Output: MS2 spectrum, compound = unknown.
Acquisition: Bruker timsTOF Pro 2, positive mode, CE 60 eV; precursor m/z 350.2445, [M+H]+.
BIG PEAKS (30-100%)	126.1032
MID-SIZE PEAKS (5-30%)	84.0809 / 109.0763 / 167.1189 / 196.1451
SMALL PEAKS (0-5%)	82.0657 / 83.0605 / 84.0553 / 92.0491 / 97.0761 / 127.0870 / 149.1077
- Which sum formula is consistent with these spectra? C19H31N3O3
- Report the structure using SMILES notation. CCC(OC1CCCC1)C(=O)N1CCCC(c2noc(C(C)C)n2)C1
